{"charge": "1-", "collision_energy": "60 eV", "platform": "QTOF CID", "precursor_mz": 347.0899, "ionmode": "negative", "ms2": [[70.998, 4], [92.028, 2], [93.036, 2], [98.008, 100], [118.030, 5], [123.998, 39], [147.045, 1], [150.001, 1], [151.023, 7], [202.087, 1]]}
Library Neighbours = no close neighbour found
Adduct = [M-H]-
Candidate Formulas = C16H20Cl2F2N2 (0.0 ppm), C13H23ClF2O4S (-0.5 ppm), C17H20N2O2S2 (+1.6 ppm), C10H17N6O6P (+7.1 ppm), C14H22Cl2N4S (+8.5 ppm); 107 CHNOPSFCl formulas within 10 ppm
Formula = C17H20N2O2S2
Precursor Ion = C17H19N2O2S2-
Fragments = 151.023 C8H7OS-, 123.998 C6H4OS-, 118.030 C7H4NO-, 98.008 C4H4NS-
Smiles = Cc1csc(C2(NC(=O)c3ccc(S(C)=O)cc3)CCCC2)n1
